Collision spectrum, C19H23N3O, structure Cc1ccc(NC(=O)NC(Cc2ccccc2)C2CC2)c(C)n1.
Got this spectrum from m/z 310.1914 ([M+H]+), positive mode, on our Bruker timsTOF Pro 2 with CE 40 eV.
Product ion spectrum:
dominant (over 30%):
149.0717
intermediate (5 to 30%):
123.0925, 121.0771
minor (up to 5%):
96.0813, 91.0548
CCS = 177.9
